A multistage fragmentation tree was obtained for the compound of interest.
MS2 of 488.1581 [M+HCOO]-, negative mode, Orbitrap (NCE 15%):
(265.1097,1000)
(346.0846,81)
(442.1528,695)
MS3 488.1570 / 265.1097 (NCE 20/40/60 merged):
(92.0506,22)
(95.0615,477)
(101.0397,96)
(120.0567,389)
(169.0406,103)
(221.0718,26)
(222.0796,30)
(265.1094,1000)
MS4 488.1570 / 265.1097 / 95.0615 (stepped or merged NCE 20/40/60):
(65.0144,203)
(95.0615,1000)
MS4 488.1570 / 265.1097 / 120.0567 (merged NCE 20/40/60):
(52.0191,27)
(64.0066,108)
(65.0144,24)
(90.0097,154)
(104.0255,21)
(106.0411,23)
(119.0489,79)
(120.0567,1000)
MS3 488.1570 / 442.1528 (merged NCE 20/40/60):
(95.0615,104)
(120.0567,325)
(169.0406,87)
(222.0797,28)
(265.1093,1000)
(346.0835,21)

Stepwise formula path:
C25H22N5O6-, minus C10H9NO5 gives C15H13N4O-, minus C10H6N2O gives C5H7N2-
C25H22N5O6-, minus CH2O2 gives C24H20N5O4-
Molecular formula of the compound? C24H21N5O4
Assigned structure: c1ccccc1-c1cc(=O)n(CC(=O)Nc2ccc3c(c2)OCO3)c(-n2nc(C)cc2C)n1
